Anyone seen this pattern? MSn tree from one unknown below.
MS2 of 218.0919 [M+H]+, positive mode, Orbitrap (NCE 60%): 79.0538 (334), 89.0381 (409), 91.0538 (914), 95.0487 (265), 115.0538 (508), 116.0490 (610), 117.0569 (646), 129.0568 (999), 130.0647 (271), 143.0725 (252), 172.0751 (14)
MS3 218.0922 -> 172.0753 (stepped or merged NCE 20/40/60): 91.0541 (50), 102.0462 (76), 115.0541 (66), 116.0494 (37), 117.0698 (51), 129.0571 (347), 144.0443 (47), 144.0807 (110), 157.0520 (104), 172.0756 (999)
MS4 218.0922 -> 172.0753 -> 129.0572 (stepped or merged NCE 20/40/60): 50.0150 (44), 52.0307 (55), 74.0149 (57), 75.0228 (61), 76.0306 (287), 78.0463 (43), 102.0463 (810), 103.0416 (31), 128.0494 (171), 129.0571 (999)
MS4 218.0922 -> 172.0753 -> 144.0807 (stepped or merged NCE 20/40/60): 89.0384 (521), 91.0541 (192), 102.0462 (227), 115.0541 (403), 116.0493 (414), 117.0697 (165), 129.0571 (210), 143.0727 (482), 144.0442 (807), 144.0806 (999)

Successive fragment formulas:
C11H12N3O2+ -(H2N2O)-> C11H10NO+ -(C2H3O)-> C9H7N+
C11H12N3O2+ -(H2N2O)-> C11H10NO+ -(CO)-> C10H10N+
Deduce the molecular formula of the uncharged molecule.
C11H11N3O2
SMILES:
CCc1ccc(-n2cc(C(=O)O)nn2)cc1
